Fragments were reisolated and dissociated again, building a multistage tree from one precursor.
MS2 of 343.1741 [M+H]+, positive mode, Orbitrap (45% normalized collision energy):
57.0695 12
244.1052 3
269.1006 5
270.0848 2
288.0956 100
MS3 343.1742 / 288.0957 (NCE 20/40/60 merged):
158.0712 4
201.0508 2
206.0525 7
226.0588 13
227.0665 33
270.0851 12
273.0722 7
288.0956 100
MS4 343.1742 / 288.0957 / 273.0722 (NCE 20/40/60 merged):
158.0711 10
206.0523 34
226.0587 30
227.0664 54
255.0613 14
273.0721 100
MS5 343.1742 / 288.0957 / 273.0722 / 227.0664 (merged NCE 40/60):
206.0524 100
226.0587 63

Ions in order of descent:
C16H22F3N4O+, minus CH10FN gives C15H12F2N3O+, minus CH3 gives C14H9F2N3O+
{"formula": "C16H21F3N4O", "smiles": "C(C)(C)(C)c1cc(C(F)(F)F)n2nc(C(=O)NCC(C)C)cc2n1"}
